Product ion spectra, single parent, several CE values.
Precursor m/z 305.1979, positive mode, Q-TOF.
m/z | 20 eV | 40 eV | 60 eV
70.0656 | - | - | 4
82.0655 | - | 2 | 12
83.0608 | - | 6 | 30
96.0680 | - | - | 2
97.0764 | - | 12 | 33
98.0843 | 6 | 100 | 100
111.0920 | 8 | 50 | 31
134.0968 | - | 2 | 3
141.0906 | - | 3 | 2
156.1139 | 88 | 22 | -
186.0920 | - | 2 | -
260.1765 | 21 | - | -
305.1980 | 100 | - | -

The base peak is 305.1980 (C16H25N4O2+) when the collision energy is low and 98.0843 (C5H10N2+) when it is high.
{"adduct": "[M+H]+", "fragments": "260.1765 C15H22N3O+; 156.1139 C7H14N3O+; 111.0920 C6H11N2+; 98.0843 C5H10N2+; 97.0764 C5H9N2+; 83.0608 C4H7N2+; 82.0655 C5H8N+", "formula": "C16H24N4O2", "smiles": "C(=O)(CN1CCN(CC(N)=O)CC1)Nc1cccc(CC)c1"}
